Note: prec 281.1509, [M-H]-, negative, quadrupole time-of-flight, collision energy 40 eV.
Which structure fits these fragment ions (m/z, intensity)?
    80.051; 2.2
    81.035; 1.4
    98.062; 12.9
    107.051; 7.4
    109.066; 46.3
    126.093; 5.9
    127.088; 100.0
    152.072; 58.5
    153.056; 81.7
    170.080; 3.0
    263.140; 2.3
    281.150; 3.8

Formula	C14H22N2O4
Smiles	NC(=O)C1CCCN(C(=O)C2CCCC(C(=O)O)C2)C1
